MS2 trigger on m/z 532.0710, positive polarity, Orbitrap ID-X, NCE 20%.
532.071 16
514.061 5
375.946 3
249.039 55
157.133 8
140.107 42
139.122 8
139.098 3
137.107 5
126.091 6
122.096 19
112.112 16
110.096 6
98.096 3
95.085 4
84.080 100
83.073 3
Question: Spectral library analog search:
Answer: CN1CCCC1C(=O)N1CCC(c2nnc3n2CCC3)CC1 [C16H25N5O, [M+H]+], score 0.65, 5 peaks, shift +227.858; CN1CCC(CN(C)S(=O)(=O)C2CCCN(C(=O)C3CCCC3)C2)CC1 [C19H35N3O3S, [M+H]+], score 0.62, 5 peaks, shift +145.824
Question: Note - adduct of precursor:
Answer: [M+H]+
Question: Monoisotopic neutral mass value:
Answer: 531.0631
Question: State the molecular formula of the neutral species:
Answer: C21H21F3IN3O2
Question: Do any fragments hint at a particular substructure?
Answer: 84.080 = tetrahydropyridinium (piperidine type)
Question: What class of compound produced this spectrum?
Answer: Benzenoids > Benzene and substituted derivatives > Benzoic acids and derivatives
Question: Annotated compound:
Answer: Cobimetinib
Question: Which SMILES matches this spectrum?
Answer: O=C(c1ccc(F)c(F)c1Nc1ccc(I)cc1F)N1CC(O)(C2CCCCN2)C1
